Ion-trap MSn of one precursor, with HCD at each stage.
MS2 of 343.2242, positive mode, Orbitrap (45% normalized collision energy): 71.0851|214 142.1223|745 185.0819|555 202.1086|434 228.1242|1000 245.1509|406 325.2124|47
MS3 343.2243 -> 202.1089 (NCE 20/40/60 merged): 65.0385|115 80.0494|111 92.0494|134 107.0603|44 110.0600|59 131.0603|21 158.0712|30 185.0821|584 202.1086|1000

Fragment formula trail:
C18H27N6O+ -(C8H15NO)-> C10H12N5+
{"adduct": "[M+H]+", "formula": "C18H26N6O", "smiles": "CCC(CC)C(=O)NCCNc1ccc(Nc2cccc(C)n2)nn1"}
